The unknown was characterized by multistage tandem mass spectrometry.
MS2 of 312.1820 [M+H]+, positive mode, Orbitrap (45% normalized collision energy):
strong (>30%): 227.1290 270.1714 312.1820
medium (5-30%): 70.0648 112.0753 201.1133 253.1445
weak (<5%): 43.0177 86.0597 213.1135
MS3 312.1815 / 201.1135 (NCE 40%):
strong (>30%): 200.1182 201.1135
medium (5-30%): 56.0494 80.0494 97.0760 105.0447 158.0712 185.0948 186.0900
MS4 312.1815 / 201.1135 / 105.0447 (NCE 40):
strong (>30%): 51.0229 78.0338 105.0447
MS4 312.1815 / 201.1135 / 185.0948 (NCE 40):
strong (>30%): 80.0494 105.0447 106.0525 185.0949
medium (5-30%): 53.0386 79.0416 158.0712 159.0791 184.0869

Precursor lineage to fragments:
C17H22N5O+, minus C6H9NO gives C11H13N4+, minus C5H8N2 gives C6H5N2+
C17H22N5O+, minus C6H9NO gives C11H13N4+, minus H2N gives C11H11N3+
Give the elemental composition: C17H21N5O
Molecule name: 1-{4-[6-ethyl-2-(pyridin-4-yl)pyrimidin-4-yl]piperazin-1-yl}ethan-1-one
Predicted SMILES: CCc1cc(N2CCN(C(C)=O)CC2)nc(-c2ccncc2)n1
